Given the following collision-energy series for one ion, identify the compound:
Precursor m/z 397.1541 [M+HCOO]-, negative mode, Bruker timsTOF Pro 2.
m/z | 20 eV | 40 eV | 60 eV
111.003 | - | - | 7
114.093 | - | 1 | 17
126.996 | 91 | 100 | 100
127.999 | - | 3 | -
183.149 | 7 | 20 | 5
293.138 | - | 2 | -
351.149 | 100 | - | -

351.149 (C18H24ClN2O3-) rules the low-energy spectrum, and 126.996 (C6H4ClO-) rules the high-energy one.
Fragment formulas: 351.149 C18H24ClN2O3-; 183.149 C10H19N2O-; 126.996 C6H4ClO-; 114.093 C6H12NO-
Based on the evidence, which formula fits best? C18H25ClN2O3
Structure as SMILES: C1C(C(=O)NCC(C)C)CCCN1C(=O)COc1ccc(Cl)cc1
